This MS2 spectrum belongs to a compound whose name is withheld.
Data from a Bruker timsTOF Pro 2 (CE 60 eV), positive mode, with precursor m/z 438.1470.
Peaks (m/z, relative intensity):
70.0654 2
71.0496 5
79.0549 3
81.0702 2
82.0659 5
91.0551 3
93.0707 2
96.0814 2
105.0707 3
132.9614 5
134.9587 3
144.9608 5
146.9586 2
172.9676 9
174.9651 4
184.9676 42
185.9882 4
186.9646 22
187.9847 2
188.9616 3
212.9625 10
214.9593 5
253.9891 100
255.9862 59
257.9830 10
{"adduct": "[M+H]+", "precursor_ion": "C20H26Cl2N5O2+", "formula": "C20H25Cl2N5O2", "rdbe": "10", "name": "2-{1-[1-(2,6-dichlorophenyl)-5-methyl-1H-1,2,4-triazole-3-carbonyl]piperidin-4-yl}oxan-3-amine", "smiles": "Cc1nc(C(=O)N2CCC(C3OCCCC3N)CC2)nn1-c1c(Cl)cccc1Cl"}
